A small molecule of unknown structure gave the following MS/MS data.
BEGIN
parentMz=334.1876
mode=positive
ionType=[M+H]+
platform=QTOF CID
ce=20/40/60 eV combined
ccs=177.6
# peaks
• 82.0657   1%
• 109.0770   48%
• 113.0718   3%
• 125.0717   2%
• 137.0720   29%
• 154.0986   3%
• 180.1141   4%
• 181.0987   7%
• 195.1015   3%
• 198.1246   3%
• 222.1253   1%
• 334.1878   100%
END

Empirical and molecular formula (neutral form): C16H23N5O3. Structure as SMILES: CCn1cc(OC2COCC2NC(=O)Cc2cc(C)nn2C)cn1.
